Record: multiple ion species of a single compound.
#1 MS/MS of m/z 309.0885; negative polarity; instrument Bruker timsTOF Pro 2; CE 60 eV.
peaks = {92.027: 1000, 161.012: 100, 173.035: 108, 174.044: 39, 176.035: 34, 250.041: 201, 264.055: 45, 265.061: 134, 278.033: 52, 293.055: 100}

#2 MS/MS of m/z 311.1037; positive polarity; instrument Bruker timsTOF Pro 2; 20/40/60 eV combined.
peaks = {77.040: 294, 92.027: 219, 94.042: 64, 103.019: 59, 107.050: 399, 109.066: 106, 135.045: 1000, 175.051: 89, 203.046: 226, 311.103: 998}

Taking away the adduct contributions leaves 310.0958 from 309.0885 as [M-H]-; 310.0964 from 311.1037 as [M+H]+.
Which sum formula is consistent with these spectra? C17H14N2O4
Peak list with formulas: from the [M-H]- precursor, 293.055 C16H9N2O4-; 278.033 C15H6N2O4-; 265.061 C15H9N2O3-; 173.035 C9H5N2O2-; 92.027 C6H4O-
Annotation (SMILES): COc1cccc(C(=O)Nc2ccc3c(c2)C(=O)N(C)C3=O)c1
